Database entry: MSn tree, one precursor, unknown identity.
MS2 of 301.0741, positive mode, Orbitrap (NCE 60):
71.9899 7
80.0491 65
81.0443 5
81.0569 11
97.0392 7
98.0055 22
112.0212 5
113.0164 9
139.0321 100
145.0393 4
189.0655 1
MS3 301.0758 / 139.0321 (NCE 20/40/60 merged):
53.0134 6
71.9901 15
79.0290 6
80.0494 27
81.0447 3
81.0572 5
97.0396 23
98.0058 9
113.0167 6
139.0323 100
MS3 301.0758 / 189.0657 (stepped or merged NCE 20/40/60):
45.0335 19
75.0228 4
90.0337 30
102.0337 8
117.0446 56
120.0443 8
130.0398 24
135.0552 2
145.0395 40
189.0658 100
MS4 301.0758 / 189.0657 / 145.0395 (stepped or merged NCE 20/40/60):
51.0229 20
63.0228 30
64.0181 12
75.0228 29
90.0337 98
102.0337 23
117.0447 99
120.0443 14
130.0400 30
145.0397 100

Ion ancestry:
C14H13N4O2S+, minus C8H6N2O2 gives C6H7N2S+
C14H13N4O2S+, minus C4H4N2S gives C10H9N2O2+, minus C2H4O gives C8H5N2O+
Adduct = [M+H]+
Formula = C14H12N4O2S
Smiles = N#Cc1cccc(NC(=O)OCCSc2ncccn2)c1
